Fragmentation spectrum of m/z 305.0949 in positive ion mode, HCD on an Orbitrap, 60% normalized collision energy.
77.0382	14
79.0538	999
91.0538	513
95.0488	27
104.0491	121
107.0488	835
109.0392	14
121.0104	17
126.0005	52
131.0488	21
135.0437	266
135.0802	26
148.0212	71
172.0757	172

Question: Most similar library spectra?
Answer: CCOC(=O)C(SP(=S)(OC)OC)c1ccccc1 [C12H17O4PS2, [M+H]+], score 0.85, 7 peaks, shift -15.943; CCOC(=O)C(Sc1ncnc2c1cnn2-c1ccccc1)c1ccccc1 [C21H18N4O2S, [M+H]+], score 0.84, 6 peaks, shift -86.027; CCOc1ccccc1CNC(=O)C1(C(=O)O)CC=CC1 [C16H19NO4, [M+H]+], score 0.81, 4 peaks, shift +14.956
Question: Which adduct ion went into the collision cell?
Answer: [M+H]+
Question: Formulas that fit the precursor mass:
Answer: C15H16N2O3S (-1.8 ppm), C8H19ClFN4O3P (+2.9 ppm), C15H14ClFN4 (-4.9 ppm), C9H22Cl2N4OS (-5.0 ppm); 32 CHNOPSFCl formulas within 5 ppm
Question: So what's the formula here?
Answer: C15H16N2O3S
Question: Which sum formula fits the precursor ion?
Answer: C15H17N2O3S+
Question: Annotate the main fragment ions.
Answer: 135.0437 C8H7O2+, 126.0005 C5H4NOS+, 107.0488 C7H7O+, 91.0538 C7H7+, 79.0538 C6H7+
Question: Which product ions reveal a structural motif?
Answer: 91.0538 = benzyl/tropylium
Question: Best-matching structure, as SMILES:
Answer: CCOC(=O)C(Sc1nc(=O)cc(C)[nH]1)c1ccccc1
Question: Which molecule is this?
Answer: ETHYL 2-[(4-HYDROXY-6-METHYLPYRIMIDIN-2-YL)SULFANYL]-2-PHENYLACETATE
